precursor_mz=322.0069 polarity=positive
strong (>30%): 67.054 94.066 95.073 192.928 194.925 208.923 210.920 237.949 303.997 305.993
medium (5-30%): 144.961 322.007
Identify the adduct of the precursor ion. [M+H]+. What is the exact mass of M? 320.9993. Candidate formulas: C12H13Cl2NO3S (+0.9 ppm), C15H6ClF2NO3 (-2.5 ppm), C11H7F3NO5P (-5.5 ppm); 83 CHNOPSFCl formulas within 10 ppm. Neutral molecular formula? C12H13Cl2NO3S. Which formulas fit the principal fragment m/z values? 208.923 C6H3Cl2O2S+; 94.066 C6H8N+; 67.054 C5H7+. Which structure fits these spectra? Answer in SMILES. O=S(=O)(c1cc(Cl)cc(Cl)c1)N1CC(O)(C2CC2)C1. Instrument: Bruker timsTOF Pro 2. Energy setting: 20 eV. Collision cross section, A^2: 168.8.
